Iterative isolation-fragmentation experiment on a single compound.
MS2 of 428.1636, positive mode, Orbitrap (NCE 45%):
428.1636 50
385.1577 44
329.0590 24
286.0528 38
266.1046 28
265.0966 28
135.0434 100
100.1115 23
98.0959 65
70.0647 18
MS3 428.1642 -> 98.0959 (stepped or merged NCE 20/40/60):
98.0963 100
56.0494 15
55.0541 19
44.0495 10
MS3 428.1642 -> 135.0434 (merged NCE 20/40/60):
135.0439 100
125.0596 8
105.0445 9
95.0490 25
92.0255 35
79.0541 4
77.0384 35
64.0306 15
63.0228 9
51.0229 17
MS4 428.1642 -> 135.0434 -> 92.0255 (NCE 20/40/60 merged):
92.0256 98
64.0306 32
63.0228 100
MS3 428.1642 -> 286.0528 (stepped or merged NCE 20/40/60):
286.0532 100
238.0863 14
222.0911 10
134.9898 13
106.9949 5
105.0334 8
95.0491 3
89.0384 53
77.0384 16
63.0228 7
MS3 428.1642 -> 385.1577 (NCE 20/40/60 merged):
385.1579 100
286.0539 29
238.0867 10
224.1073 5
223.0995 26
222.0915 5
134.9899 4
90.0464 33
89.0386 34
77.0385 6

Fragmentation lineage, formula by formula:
C22H26N3O4S+ -(C16H14N2O4S)-> C6H12N+
C22H26N3O4S+ -(CHNO)-> C21H25N2O3S+
1. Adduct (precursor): [M+H]+
2. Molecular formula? C22H25N3O4S
3. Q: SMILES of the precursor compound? COc1ccc(-c2nnc(-c3ccc(C)c(S(=O)(=O)N4CCCCCC4)c3)o2)cc1
4. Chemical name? 1-{5-[5-(4-METHOXYPHENYL)-1,3,4-OXADIAZOL-2-YL]-2-METHYLBENZENESULFONYL}AZEPANE
